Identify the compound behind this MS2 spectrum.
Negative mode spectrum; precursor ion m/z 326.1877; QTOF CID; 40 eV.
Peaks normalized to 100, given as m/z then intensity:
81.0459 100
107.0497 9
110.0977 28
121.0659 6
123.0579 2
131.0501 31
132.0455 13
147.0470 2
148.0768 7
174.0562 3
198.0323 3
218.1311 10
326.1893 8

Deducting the [M-H]- adduct from the precursor gives 326.1877 + 1.0073 = 327.1950 Da.
The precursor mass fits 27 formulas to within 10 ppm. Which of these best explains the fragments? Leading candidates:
C19H25N3O2 +0.9 ppm, 98%
C16H26FN3O3 -2.6 ppm, 99%
C14H26ClN7 +3.5 ppm, 82%
C12H22FN9O +5.6 ppm, 95%
C16H29N3O2S -9.4 ppm, 96%
Candidate C19H25N3O2 preferred (+0.9 ppm, RDBE 9); candidates such as C16H26FN3O3 achieve the same coverage only with more heteroatom kinds.
Diagnostic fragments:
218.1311 C12H16N3O-, loss of C7H8O
148.0768 C9H10NO-, loss of C10H14N2O
132.0455 C8H6NO-, loss of C11H18N2O
131.0501 C9H7O-, loss of C10H17N3O
121.0659 C8H9O-, loss of C11H15N3O
107.0497 C7H7O-, loss of C12H17N3O
81.0459 C4H5N2-, loss of C15H19NO2
Fragment-to-structure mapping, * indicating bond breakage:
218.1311 *CC(*)NC(=O)c1cc(C)nn1C(CC)CC
148.0768 *NC1COc2ccc(C)cc21
132.0455 *NC1COc2ccc(*)cc21
131.0501 *C1COc2ccc(C)cc21
The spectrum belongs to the C19H25N3O2 compound n1c(C)cc(C(=O)NC2COc3ccc(C)cc32)n1C(CC)CC.
